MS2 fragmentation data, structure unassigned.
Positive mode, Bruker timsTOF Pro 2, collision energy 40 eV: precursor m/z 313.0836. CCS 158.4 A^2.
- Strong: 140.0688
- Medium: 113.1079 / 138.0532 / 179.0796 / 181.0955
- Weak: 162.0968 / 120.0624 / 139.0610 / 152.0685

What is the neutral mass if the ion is [M+H]+? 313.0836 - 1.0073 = 312.0763 Da.
Mass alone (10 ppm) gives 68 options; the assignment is C11H15F3N2O3S, error +2.5 ppm, RDBE 4.
Top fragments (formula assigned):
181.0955 C7H12F3N2+, loss of C4H4O3S
179.0796 C7H10F3N2+, loss of C4H6O3S
140.0688 C5H9F3N+, loss of C6H7NO3S
138.0532 C5H7F3N+, loss of C6H9NO3S
113.1079 C6H13N2+, loss of C5H3F3O3S
Cleavage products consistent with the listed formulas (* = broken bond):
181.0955 *N1CCN(C(C)C(F)(F)F)CC1
179.0796 *N1CCN(C(C)C(F)(F)F)CC1
113.1079 *C(C)N1CCN(*)CC1
Correct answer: CC(N1CCN(S(=O)(=O)c2ccco2)CC1)C(F)(F)F with formula C11H15F3N2O3S
